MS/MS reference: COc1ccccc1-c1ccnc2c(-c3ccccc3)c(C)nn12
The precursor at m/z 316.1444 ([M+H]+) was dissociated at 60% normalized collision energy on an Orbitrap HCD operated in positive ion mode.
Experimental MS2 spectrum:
# LARGE
300.1142 [C19H14N3O+]
# MEDIUM
105.0695, 130.0648, 157.0758, 259.0871, 273.1271, 284.1195 [C19H14N3+], 301.1220 [C19H15N3O+]
